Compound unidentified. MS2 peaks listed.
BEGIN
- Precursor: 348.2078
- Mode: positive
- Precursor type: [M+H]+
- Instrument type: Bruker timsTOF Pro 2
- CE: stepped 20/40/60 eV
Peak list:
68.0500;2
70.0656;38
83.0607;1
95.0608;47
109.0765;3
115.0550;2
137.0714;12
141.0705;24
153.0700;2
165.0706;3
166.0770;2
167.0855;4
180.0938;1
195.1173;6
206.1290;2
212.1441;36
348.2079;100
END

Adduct [M+H]+ -> M = 348.2078 - 1.0073 = 347.2005 Da
Note: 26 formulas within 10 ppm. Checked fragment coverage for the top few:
C19H26FN3O2 -1.1 ppm, 98%
C22H25N3O +2.2 ppm, 99%
C19H29N3OS -7.5 ppm, 98%
Formula C22H25N3O matches the most product ion signal (+2.2 ppm, 12 rings plus double bonds).
Top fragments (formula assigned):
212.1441 C15H18N+, loss of C7H8N2O
195.1173 C15H15+, loss of C7H11N3O
167.0855 C13H11+, loss of C9H15N3O
141.0705 C11H9+, loss of C11H17N3O
137.0714 C7H9N2O+, loss of C15H17N
95.0608 C5H7N2+, loss of C17H19NO
70.0656 C4H8N+, loss of C18H18N2O; pyrrolinium (proline/pyrrolidine immonium)
Conclusion: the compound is Cn1cc(CCC(=O)N2CCCC2Cc2ccc3ccccc3c2)cn1, formula C22H25N3O.
